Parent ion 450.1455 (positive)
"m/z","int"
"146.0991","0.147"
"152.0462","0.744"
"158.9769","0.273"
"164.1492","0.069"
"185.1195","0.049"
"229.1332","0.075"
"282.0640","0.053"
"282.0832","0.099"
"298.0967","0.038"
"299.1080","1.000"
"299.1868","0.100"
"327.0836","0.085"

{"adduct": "[M+H]+", "neutral_mass": "449.1385", "formula": "C21H25Cl2N5O2", "fragments": "146.0991 C10H12N+", "smiles": "c1(Cl)ccc(CN2CCC3(CCCN(C(=O)NCc4nccc(=O)[nH]4)C3)C2)cc1Cl", "instrument": "Bruker timsTOF Pro 2", "collision_energy": "40 eV", "ccs": "198.2"}
